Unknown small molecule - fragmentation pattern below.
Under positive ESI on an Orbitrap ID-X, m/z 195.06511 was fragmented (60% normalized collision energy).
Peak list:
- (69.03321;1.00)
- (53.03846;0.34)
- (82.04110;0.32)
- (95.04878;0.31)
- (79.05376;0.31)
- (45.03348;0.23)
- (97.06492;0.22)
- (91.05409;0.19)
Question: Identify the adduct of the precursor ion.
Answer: [M+H-H2O]+
Question: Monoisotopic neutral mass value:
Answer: 212.0685
Question: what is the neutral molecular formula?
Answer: C10H12O5
Question: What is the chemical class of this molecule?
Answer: Pyrans / Pyranones and derivatives
Question: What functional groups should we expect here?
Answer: carboxylic acid; methoxy
Question: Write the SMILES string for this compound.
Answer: COc1cc(C(C)CC(=O)O)oc(=O)c1
